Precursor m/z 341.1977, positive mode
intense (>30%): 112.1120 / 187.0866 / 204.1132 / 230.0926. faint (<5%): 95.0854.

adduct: [M+H]+
formula: C19H24N4O2
fragments: 230.0926 C12H12N3O2+; 204.1132 C11H14N3O+; 187.0866 C11H11N2O+
smiles: CC(Cn1ncc2ccccc2c1=O)NC(=O)NC1CC2CCC1C2
instrument: Orbitrap ID-X
collision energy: NCE 20%
